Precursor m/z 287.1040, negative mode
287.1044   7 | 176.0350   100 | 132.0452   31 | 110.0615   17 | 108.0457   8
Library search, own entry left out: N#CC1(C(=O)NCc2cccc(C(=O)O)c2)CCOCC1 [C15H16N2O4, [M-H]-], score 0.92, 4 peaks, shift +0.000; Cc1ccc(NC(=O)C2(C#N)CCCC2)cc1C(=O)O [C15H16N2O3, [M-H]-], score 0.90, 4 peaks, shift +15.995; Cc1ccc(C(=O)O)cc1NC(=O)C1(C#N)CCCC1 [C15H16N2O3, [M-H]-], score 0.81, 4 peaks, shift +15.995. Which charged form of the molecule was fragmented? [M-H]-. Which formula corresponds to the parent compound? C15H16N2O4. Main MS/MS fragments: 176.0350 C9H6NO3-; 132.0452 C8H6NO-; 110.0615 C6H8NO-; 108.0457 C6H6NO-. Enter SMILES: Cc1ccc(NC(=O)C2(C#N)CCOCC2)cc1C(=O)O. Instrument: Bruker timsTOF Pro 2. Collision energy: stepped 20/40/60 eV. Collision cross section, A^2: 169.9.
